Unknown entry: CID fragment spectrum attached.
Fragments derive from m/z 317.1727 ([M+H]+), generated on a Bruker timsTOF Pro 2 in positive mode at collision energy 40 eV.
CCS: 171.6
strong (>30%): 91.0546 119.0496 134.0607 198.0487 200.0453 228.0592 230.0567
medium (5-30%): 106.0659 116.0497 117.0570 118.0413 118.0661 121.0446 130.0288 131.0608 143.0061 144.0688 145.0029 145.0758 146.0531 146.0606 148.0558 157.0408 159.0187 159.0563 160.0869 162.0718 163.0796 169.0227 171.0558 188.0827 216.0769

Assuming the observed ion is [M+H]+, M is 317.1727 - 1.0073 = 316.1654 Da.
Mass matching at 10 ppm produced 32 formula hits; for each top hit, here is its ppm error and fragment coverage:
C12H21FN6O3 -1.6 ppm, 53%
C15H20N6O2 +2.1 ppm, 71%
C10H21ClN10 +4.8 ppm, 62%
The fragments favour C15H20N6O2 (+2.1 ppm; RDBE 9).
Here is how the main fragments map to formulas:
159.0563 C9H7N2O+, loss of C6H14N4O
157.0408 C9H5N2O+, loss of C6H16N4O
134.0607 C8H8NO+, loss of C7H13N5O
131.0608 C8H7N2+, loss of C7H14N4O2
119.0496 C8H7O+, loss of C7H14N6O
118.0661 C8H8N+, loss of C7H13N5O2
91.0546 C7H7+, loss of C8H14N6O2; benzyl/tropylium
Each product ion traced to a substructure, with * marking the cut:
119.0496 *Cc1cccc(C(*)=O)c1
91.0546 *Cc1cccc(*)c1
Answer: N-(butan-2-yl)-3-{[2-(1H-1,2,3,4-tetrazol-1-yl)acetamido]methyl}benzamide; C15H20N6O2; CCC(C)NC(=O)c1cccc(CNC(=O)Cn2cnnn2)c1
